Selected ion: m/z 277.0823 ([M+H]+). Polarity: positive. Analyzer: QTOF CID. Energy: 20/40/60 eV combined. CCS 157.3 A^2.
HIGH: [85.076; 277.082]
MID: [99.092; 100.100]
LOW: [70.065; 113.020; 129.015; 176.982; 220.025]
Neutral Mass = 276.0744
Fragments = 100.100 C5H12N2+, 99.092 C5H11N2+, 85.076 C4H9N2+
Formula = C11H14F2N2O2S
Groups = secondary amine; sulfonamide; benzene ring; piperazine; aryl fluoride
Smiles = CC1CN(S(=O)(=O)c2ccc(F)cc2F)CCN1
